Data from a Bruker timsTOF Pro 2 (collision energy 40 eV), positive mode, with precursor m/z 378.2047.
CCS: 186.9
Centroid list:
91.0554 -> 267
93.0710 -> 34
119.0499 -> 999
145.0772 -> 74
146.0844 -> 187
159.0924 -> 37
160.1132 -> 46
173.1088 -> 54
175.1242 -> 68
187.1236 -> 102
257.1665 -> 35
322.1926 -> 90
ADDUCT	[M+H]+
NEUTRAL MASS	377.1964
FORMULA	C20H23N7O
RDBE	13
GROUPS	amide; benzene ring; pyrrolidine
SMILES	c1(C(=O)NCC23CCCC2CN(c2ccc4nnnn4n2)C3)cccc(C)c1
